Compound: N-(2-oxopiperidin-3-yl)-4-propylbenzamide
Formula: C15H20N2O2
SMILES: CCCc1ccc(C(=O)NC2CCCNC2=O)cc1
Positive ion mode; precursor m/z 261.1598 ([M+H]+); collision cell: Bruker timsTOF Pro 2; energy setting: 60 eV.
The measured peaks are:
- 77.0387(6)
- 90.0462(6)
- 91.0544(100)
- 103.0545(5)
- 115.0544(6)
- 117.0698(7)
- 119.0857(5)
- 147.0824(9)
CCS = 165.5
